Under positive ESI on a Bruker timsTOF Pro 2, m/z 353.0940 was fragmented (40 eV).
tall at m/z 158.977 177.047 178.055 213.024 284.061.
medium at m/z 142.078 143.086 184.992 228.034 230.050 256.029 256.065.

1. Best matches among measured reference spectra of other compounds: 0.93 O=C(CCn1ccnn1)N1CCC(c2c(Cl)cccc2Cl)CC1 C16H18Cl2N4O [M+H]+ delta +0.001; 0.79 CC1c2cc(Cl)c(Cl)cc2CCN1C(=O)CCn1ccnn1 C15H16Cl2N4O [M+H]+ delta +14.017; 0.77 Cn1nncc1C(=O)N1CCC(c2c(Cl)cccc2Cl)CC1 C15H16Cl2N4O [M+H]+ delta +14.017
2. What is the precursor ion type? [M+H]+
3. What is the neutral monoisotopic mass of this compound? 352.0858
4. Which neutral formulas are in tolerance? C10H16N4O10 (+0.2 ppm), C9H22FN2O7PS (-0.6 ppm), C16H18Cl2N4O (+2.7 ppm), C14H19F2O6P (-5.7 ppm), C15H15F2N4O2P (-9.5 ppm); 126 CHNOPSFCl formulas within 10 ppm
5. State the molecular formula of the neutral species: C16H18Cl2N4O
6. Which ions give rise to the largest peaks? 284.061 C14H16Cl2NO+; 213.024 C11H11Cl2+; 178.055 C11H11Cl+; 177.047 C11H10Cl+; 158.977 C7H5Cl2+
7. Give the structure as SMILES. O=C(CCn1cncn1)N1CCC(c2c(Cl)cccc2Cl)CC1
